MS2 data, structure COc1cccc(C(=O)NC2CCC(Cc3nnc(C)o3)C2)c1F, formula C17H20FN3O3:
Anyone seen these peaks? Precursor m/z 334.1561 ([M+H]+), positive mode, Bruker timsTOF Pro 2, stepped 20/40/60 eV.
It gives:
strong (>30%): 153.036 [C8H6FO2+] 165.103 334.157 [C17H21FN3O3+]
medium (5-30%): 77.039 [C6H5+] 95.030 [C6H4F+] 99.056 [C4H7N2O+] 110.017 125.041 [C7H6FO+] 209.073
weak (<5%): 67.055 [C5H7+] 97.045 [C6H6F+] 170.062 [C8H9FNO2+]
